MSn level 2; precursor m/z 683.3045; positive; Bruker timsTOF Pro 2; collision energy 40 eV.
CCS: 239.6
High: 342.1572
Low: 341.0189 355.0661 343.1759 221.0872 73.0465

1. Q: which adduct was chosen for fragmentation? [2M+H]+
2. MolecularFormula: C17H19N5O3
3. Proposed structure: CCn1cnnc1C1CN(C(=O)COc2ccc(C#N)cc2)CCO1
